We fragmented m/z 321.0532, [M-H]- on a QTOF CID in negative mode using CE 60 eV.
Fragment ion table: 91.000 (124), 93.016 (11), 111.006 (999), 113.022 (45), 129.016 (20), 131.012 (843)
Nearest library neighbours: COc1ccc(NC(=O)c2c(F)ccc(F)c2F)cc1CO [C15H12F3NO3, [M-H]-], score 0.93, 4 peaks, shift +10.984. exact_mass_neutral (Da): 322.0599. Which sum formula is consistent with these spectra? C12H13F3N2O3S. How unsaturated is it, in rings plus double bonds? 6. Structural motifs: lactam; sulfonamide; benzene ring; aryl fluoride. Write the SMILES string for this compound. c1cc(F)c(F)c(F)c1S(=O)(=O)NC1C(=O)NCC1(C)C. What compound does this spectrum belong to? N-(4,4-dimethyl-2-oxopyrrolidin-3-yl)-2,3,4-trifluorobenzene-1-sulfonamide.
